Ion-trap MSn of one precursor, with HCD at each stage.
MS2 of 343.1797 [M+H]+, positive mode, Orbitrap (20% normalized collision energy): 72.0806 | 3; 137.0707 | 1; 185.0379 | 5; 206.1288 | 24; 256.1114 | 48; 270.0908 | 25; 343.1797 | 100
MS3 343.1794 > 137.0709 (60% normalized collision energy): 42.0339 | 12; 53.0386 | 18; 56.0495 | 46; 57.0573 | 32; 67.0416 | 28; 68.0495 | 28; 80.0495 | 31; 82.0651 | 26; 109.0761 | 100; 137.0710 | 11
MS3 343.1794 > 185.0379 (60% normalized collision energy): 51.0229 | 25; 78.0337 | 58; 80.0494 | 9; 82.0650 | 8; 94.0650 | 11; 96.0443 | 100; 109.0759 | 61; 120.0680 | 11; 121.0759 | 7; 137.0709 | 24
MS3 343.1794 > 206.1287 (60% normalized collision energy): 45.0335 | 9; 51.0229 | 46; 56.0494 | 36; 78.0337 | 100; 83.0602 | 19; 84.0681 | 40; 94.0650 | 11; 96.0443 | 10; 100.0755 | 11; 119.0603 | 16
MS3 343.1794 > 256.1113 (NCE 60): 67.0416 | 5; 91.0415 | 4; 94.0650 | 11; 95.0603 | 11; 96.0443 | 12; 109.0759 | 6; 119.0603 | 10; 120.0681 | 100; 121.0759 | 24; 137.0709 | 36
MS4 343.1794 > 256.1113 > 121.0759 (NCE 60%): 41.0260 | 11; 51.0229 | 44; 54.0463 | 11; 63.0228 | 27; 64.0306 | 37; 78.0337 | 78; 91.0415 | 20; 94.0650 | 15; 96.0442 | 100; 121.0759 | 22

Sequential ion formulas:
C15H27N4O3S+ -(C8H18N2O)-> C7H9N2O2S+
C15H27N4O3S+ -(C4H11NO2S)-> C11H16N3O+
C15H27N4O3S+ -(C4H9NO)-> C11H18N3O2S+ -(C4H9NO2S)-> C7H9N2+
{"formula": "C15H26N4O3S", "smiles": "CCN(CC)S(=O)(=O)c1ccc(N2CCN(CCO)CC2)nc1"}
